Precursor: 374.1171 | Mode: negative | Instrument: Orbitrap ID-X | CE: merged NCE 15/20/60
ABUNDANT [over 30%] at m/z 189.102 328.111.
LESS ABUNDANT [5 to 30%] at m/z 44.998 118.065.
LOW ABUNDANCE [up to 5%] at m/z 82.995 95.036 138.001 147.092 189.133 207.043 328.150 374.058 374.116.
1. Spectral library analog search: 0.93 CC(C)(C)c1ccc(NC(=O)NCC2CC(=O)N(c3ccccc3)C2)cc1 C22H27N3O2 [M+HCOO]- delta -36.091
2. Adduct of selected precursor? [M+HCOO]-
3. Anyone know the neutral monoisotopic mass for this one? 329.1198
4. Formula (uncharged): C17H19N3O2S
5. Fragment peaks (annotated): 328.111 C17H18N3O2S-, 189.102 C11H13N2O-, 147.092 C9H11N2-, 118.065 C8H8N-
6. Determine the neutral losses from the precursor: CH2O2 (formic acid from the adduct) to 328.111
7. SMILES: CC(=O)N1CCc2ccc(NC(=O)NCc3cccs3)cc2C1
